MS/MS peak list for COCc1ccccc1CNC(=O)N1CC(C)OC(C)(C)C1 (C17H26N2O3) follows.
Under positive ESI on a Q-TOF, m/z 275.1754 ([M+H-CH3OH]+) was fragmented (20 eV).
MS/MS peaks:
Big peaks, 30-100% | 156.102 [C8H14NO2+]; 275.175 [C16H23N2O2+]
Mid-size peaks, 5-30% | 73.066 [C4H9O+]; 112.113 [C7H14N+]
Small peaks, 0-5% | 146.061 [C9H8NO+]; 118.065 [C8H8N+]; 119.050 [C8H7O+]; 204.100; 114.128 [C7H16N+]; 128.106 [C7H14NO+]
